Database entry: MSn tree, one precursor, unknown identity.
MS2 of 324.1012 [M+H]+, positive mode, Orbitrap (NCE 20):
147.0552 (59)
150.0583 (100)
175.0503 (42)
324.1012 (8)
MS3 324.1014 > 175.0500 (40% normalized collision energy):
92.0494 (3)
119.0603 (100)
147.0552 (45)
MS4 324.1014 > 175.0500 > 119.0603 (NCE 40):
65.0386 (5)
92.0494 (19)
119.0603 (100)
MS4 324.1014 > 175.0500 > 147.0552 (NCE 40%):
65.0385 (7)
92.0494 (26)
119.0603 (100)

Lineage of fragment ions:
C14H18N3O4S+ -(C5H11NO2S)-> C9H7N2O2+ -(C2O2)-> C7H7N2+
C14H18N3O4S+ -(C5H11NO2S)-> C9H7N2O2+ -(CO)-> C8H7N2O+
{"formula": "C14H17N3O4S", "smiles": "CS(=O)(=O)C1CCN(C(=O)Cn2c(=O)[nH]c3ccccc32)C1"}
